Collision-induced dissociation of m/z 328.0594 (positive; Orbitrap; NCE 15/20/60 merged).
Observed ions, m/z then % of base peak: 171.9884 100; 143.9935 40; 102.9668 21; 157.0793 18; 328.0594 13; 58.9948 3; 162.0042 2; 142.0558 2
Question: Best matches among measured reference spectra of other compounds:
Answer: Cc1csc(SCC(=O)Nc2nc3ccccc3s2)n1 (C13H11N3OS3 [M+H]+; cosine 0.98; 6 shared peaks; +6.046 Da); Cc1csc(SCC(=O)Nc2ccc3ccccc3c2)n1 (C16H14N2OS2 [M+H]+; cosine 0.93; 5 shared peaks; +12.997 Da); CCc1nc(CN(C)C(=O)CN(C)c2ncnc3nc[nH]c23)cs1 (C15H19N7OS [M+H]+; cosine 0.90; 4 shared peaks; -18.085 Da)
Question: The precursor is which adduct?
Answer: [M+H]+
Question: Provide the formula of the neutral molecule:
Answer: C13H17N3OS3
Question: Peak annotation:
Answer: 171.9884 C6H6NOS2+, 157.0793 C7H13N2S+, 143.9935 C5H6NS2+, 58.9948 C2H3S+
Question: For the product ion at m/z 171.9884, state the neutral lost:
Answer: C7H12N2S
Question: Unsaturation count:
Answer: 7
Question: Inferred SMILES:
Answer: Cc1csc(SCC(=O)Nc2nc(C(C)(C)C)cs2)n1
Question: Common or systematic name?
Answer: N-(4-tert-butyl-1,3-thiazol-2-yl)-2-[(4-methyl-1,3-thiazol-2-yl)sulfanyl]acetamide
